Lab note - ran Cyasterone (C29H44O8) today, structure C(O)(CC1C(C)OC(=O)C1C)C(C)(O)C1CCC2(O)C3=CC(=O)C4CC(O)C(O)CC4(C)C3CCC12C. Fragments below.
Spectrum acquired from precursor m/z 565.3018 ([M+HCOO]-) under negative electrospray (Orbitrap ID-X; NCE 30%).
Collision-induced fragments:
MAJOR (above 30% of base peak) at m/z 519.295 [C29H43O8-]	199.098 [C10H15O4-]	44.998 [CHO2-].
MODERATE (5-30%) at m/z 319.191 [C19H27O4-]	87.045 [C4H7O2-]	155.108 [C9H15O2-]	565.301.
MINOR (below 5%) at m/z 301.181 [C19H25O3-].
